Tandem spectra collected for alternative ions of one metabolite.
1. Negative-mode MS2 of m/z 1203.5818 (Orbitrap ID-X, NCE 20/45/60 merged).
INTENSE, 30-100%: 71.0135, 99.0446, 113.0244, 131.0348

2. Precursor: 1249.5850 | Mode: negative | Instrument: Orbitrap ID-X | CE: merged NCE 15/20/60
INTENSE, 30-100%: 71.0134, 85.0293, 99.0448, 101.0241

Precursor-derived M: 1204.5891 from 1203.5818 as [M-H]-, 1204.5868 from 1249.5850 as [M+HCOO]-.
formula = C58H92O26
fragments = from the [M-H]- precursor, 131.0348 C5H7O4-, 113.0244 C5H5O3-, 99.0446 C5H7O2-, 71.0135 C3H3O2-
smiles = CC=C(C)C(=O)OC1CC(C)(C)CC2C3=CCC4C5(C)CCC(OC6OC(C(=O)O)C(O)C(O)C6OC6OC(CO)C(O)C(OC7OCC(O)C(O)C7OC7OC(CO)C(O)C(O)C7O)C6O)C(C)(C)C5CCC4(C)C3(C)C(O)C(O)C12CO
